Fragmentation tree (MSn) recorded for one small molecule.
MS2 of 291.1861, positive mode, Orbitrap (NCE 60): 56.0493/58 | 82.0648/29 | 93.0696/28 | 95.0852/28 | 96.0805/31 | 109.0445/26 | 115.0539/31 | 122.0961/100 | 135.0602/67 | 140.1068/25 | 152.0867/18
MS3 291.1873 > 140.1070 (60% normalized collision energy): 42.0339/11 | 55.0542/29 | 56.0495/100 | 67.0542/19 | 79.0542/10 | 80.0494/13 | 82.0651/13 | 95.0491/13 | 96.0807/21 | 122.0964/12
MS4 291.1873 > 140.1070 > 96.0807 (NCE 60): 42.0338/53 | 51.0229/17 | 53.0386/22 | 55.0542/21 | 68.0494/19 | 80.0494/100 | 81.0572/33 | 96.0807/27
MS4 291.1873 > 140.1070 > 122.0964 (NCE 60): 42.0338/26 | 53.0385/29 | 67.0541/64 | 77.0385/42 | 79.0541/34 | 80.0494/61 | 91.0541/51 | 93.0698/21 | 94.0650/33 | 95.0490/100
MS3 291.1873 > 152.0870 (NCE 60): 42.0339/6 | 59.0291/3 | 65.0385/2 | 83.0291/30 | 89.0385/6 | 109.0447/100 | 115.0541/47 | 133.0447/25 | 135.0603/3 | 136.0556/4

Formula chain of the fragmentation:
C17H24FN2O+ -(C9H10FN)-> C8H14NO+ -(C2H4O)-> C6H10N+
C17H24FN2O+ -(C9H10FN)-> C8H14NO+ -(H2O)-> C8H12N+
C17H24FN2O+ -(C8H13NO)-> C9H11FN+
{"adduct": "[M+H]+", "formula": "C17H23FN2O", "smiles": "O=C(CCC1CCNCC1)NC1CC1c1cccc(F)c1", "name": "N-[2-(3-fluorophenyl)cyclopropyl]-3-(piperidin-4-yl)propanamide"}
